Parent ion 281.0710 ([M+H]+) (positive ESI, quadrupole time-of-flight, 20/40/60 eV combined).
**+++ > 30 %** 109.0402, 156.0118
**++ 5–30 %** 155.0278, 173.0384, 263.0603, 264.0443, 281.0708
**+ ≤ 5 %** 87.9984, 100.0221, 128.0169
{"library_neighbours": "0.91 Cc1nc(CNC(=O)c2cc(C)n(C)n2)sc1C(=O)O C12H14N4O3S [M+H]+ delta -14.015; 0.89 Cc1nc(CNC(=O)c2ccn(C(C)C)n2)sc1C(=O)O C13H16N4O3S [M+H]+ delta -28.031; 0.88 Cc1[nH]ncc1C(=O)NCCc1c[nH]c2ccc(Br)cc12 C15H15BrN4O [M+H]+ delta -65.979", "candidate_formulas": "C11H12N4O3S (+2.5 ppm), C5H15Cl2FN6O2 (+7.0 ppm), C11H12F4N2S (-7.2 ppm); 42 CHNOPSFCl formulas within 10 ppm", "formula": "C11H12N4O3S", "fragments": "264.0443 C11H10N3O3S+, 263.0603 C11H11N4O2S+, 173.0384 C6H9N2O2S+, 156.0118 C6H6NO2S+, 155.0278 C6H7N2OS+, 109.0402 C5H5N2O+, 100.0221 C4H6NS+", "smiles": "Cc1cc(C(=O)NCc2nc(C)c(C(=O)O)s2)n[nH]1"}
